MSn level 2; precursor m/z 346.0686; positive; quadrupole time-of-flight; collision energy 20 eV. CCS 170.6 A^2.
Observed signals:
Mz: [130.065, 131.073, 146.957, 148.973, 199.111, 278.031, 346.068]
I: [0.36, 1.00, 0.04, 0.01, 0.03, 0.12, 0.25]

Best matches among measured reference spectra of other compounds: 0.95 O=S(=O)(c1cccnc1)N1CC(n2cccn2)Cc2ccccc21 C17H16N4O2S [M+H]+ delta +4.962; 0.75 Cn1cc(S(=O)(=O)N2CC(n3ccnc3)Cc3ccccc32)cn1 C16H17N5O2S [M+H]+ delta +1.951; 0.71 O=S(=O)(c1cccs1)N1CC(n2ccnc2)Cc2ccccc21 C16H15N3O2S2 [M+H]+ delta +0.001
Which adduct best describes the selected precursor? [M+H]+
MONOISOTOPIC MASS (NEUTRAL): 345.0606
Chemical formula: C16H15N3O2S2
Major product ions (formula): 278.031 C13H12NO2S2+, 146.957 C4H3O2S2+, 131.073 C9H9N+, 130.065 C9H8N+
Give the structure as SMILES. c1(S(=O)(=O)N2CC(n3cccn3)Cc3ccccc32)cccs1
